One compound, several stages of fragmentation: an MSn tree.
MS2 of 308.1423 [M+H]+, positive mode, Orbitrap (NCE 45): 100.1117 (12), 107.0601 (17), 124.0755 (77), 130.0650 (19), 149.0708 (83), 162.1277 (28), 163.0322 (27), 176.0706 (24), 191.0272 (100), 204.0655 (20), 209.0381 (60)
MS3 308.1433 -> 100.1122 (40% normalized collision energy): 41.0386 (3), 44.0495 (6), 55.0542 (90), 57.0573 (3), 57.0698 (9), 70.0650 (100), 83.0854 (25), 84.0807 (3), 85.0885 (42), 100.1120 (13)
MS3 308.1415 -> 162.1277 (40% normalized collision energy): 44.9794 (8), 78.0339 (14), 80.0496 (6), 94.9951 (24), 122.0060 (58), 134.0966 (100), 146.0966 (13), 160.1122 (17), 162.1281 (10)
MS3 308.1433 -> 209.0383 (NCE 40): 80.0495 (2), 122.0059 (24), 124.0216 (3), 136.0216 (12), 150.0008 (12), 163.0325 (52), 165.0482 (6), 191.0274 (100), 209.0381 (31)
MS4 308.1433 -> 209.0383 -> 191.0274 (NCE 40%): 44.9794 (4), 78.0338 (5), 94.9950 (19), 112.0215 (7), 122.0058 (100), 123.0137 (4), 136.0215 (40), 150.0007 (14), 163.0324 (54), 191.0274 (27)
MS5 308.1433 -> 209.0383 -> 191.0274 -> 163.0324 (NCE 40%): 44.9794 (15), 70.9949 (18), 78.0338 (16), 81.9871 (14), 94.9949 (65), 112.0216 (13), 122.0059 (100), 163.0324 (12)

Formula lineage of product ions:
C15H22N3O2S+ -(C9H8N2O2S)-> C6H14N+
formula: C15H21N3O2S
smiles: Cc1nc(-c2c[nH]c(C(=O)NC(C)(C)C(C)(C)O)c2)cs1
